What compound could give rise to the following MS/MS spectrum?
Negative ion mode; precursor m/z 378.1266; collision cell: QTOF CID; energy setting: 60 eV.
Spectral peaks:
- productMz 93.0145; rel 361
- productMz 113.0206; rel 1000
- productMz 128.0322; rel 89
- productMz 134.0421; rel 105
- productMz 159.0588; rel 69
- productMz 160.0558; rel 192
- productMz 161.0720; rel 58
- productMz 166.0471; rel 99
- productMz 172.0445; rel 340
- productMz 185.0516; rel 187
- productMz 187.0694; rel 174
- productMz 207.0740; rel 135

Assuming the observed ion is [M-H]-, M is 378.1266 + 1.0073 = 379.1339 Da.
Accurate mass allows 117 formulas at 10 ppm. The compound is C18H19F2N3O4 (-1.3 ppm, 10 rings plus double bonds).
Taking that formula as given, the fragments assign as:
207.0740 C11H9F2N2-, loss of C7H9NO4
185.0516 C11H6FN2-, loss of C7H12FNO4
161.0720 C9H9N2O-, loss of C9H9F2NO3
113.0206 C6H3F2-, loss of C12H15N3O4
93.0145 C6H2F-, loss of C12H16FN3O4
Suggested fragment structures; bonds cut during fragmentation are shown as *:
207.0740 *c1c(C)nn(-c2ccc(F)cc2F)c1C
113.0206 *c1ccc(F)cc1F
Result: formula C18H19F2N3O4, SMILES Cc1nn(-c2ccc(F)cc2F)c(C)c1C(=O)N1CCOC(CC(=O)O)C1
